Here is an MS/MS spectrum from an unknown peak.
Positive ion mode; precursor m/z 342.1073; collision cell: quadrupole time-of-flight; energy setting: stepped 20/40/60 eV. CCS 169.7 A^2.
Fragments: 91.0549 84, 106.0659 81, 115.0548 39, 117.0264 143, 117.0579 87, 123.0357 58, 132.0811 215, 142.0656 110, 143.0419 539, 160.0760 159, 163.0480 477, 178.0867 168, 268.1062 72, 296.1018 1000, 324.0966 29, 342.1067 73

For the [M+H]+ case the neutral comes to 342.1073 - 1.0073 = 341.1000 Da.
Taking C15H14F3N3O3 from the 78 candidates at 10 ppm (+3.8 ppm error, RDBE 9).
Candidate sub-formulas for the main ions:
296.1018 C14H13F3N3O+, loss of formic acid (or H2O + CO) (CH2O2)
268.1062 C13H13F3N3+, loss of C2H2O3
178.0867 C10H12NO2+, loss of C5H3F3N2O
163.0480 C6H6F3N2+, loss of C9H9NO3
160.0760 C10H10NO+, loss of C5H5F3N2O2
143.0419 C6H5F2N2+, loss of C9H10FNO3
142.0656 C10H8N+, loss of C5H7F3N2O3
132.0811 C9H10N+, loss of C6H5F3N2O3
117.0264 C4H3F2N2+, loss of C11H12FNO3
Which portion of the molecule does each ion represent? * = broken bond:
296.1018 *Cc1cccc(NC(=O)C(C)n2ccc(C(F)(F)F)n2)c1
163.0480 *C(C)n1ccc(C(F)(F)F)n1
160.0760 *Cc1cccc(NC(=O)C(*)C)c1
The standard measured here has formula C15H14F3N3O3 and structure CC(C(=O)Nc1cccc(CC(=O)O)c1)n1ccc(C(F)(F)F)n1.
